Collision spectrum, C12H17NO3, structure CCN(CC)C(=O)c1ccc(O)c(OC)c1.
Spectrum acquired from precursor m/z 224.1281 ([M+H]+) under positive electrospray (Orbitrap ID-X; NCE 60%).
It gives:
151.0386, 100
141.0543, 55
111.0437, 21
108.0202, 93
95.0488, 62
77.0382, 16
72.0440, 52
67.0539, 55
65.0382, 71
55.0176, 29
44.0129, 60
